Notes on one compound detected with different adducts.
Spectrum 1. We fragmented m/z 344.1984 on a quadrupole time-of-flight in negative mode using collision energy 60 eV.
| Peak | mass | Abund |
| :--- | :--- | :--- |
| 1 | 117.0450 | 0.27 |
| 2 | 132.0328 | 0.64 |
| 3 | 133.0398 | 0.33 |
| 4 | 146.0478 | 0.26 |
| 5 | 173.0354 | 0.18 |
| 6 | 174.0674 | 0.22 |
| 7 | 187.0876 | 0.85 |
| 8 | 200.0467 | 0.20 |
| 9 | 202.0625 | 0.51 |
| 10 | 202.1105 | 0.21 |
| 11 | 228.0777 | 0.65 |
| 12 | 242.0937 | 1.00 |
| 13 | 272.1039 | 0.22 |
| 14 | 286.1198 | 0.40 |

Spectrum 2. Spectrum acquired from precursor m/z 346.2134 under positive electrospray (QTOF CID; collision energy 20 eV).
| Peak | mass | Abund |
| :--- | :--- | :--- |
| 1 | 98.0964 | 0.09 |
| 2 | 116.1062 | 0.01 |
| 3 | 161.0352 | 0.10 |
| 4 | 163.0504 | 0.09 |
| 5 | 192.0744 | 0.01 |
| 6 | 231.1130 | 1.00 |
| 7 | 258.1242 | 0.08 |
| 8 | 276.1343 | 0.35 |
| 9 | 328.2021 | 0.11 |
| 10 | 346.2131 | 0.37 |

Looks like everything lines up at 345.2057 from 344.1984 as [M-H]-; 345.2061 from 346.2134 as [M+H]+ neutral.
{"formula": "C19H27N3O3", "fragments": "from the [M+H]+ precursor, 328.2021 C19H26N3O2+, 276.1343 C14H18N3O3+, 231.1130 C13H15N2O2+, 163.0504 C8H7N2O2+, 161.0352 C8H5N2O2+", "smiles": "CN(CC1CC(O)C1)C(=O)c1cccc2[nH]c(=O)n(CC(C)(C)C)c12"}
